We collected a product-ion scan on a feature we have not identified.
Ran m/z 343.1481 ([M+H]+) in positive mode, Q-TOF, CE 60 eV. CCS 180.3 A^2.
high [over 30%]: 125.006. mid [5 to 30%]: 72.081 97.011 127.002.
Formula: C19H22N2O2S
Smiles: Cc1ccsc1C(=O)NC(Cc1ccccc1)C(=O)N1CCCC1
